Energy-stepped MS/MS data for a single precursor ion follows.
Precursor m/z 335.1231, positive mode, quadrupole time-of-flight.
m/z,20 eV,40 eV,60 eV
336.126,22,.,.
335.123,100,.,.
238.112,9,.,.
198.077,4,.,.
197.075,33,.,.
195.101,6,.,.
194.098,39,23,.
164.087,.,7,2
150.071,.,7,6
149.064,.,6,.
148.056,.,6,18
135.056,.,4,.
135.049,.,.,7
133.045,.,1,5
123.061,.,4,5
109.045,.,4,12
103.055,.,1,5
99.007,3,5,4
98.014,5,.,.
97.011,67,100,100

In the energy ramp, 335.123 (C17H20FN2O2S+) starts as the base peak and 97.011 (C5H5S+) ends as it.
- PRECURSOR_TYPE: [M+H]+
- Annotate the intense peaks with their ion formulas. 197.075 C9H13N2OS+, 194.098 C11H13FNO+, 148.056 C9H7FN+, 109.045 C7H6F+, 97.011 C5H5S+
- Molecular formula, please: C17H19FN2O2S
- Output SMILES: O=C(CN1CCOC(c2ccc(F)cc2)C1)NCc1cccs1
- Annotated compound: 2-[2-(4-fluorophenyl)morpholin-4-yl]-N-[(thiophen-2-yl)methyl]acetamide
